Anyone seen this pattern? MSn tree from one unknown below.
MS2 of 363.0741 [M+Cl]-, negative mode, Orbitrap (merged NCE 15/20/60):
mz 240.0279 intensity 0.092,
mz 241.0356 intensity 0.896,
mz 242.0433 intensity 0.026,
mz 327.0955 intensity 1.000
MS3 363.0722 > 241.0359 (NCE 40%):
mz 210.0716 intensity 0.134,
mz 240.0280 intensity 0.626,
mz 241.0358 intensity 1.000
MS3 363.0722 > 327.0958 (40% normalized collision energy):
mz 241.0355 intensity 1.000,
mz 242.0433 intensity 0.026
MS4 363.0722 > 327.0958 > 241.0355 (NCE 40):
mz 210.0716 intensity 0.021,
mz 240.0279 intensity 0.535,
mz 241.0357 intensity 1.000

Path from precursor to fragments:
C18H17ClFN2OS- -(C4H9ClNO)-> C14H8FNS-
C18H17ClFN2OS- -(ClH)-> C18H16FN2OS- -(C4H8NO)-> C14H8FNS-
Formula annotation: C18H17FN2OS
Any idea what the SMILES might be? c1cccc2[nH]c(-c3ccc(F)cc3)c(SCCNC(C)=O)c12
